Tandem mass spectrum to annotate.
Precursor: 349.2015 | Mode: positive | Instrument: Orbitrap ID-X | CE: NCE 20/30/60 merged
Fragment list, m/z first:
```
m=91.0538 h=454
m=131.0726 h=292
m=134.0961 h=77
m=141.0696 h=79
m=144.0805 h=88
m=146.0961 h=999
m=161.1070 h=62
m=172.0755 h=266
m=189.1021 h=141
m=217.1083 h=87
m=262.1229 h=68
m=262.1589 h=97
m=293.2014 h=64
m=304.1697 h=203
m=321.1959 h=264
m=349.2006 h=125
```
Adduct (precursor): [M+H]+
MolecularFormula: C21H24N4O
Putative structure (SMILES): Cc1ccc(-n2cc(C(=O)NC(C)CCc3ccccc3)nn2)cc1C
